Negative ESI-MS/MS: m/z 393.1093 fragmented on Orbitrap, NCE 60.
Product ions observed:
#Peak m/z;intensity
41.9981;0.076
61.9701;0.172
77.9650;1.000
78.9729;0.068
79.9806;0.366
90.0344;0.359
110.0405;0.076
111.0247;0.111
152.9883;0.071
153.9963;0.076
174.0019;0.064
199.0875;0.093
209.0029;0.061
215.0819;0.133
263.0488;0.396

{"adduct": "[M-H]-", "formula": "C19H20F2N2O3S", "smiles": "NS(=O)(=O)c1cc(C(=O)N2CCCCC2Cc2ccc(F)cc2)ccc1F"}
